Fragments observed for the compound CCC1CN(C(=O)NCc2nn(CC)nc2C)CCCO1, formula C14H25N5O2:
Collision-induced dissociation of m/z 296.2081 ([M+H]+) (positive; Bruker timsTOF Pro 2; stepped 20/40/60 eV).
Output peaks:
296.208	10	C14H26N5O2+
253.202	2
156.103	23	C8H14NO2+
130.123	100	C7H16NO+
128.108	6	C7H14NO+
124.088	75	C6H10N3+
112.113	4	C7H14N+
100.076	2	C5H10NO+
96.056	16	C4H6N3+
86.097	8	C5H12N+
84.045	11	C4H6NO+
